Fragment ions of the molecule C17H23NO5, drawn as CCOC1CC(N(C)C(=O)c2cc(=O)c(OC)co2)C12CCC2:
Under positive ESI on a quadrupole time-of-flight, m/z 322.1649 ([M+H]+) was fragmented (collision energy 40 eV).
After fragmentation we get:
#peak_mz	relative abundance	assignment
77.0385	14	C6H5+
91.0549	15	C7H7+
93.0703	11	C7H9+
126.0315	10	C6H6O3+
127.0393	25	C6H7O3+
136.0401	8	C7H6NO2+
141.0553	100
153.0182	8	C7H5O4+
166.0504	16	C8H8NO3+
182.0818	26	C9H12NO3+
184.0605	16	C8H10NO4+
207.1014	8
Collision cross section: 181.2
